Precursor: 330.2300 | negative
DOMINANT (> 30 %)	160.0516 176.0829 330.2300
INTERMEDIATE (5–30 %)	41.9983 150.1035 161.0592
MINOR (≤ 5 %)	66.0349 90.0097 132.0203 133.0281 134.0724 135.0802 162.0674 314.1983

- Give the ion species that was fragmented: [M-H]-
- Suggest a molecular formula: C18H29N5O
- Looking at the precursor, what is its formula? C18H28N5O-
- Enter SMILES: CC(C)(C)c1ncc(NC(=O)N2CCCC(N3CCCC3)C2)cn1
- Instrument: Orbitrap ID-X, MSn scans merged into one pseudo-MS2
- Collision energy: NCE 20/40/60 merged
